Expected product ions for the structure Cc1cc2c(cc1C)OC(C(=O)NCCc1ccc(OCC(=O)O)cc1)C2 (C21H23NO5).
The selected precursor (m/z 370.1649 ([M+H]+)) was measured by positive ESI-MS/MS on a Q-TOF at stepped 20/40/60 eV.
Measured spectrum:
- 30-100%: 119.0863 [C9H11+] 121.0656 [C8H9O+] 147.0814 [C10H11O+] 179.0711 [C10H11O3+] 370.1654 [C21H24NO5+]
- 5-30%: 77.0399 [C6H5+] 91.0552 [C7H7+] 103.0551 [C8H7+] 105.0708 [C8H9+] 133.0658 [C9H9O+] 196.0980 [C10H14NO3+] 324.1606 [C20H22NO3+]
- 0-5%: 79.0555 [C6H7+] 93.0709 [C7H9+] 115.0549 [C9H7+] 117.0708 [C9H9+] 149.0968 [C10H13O+] 159.0812 [C11H11O+] 175.0761 [C11H11O2+] 279.1389 [C19H19O2+]
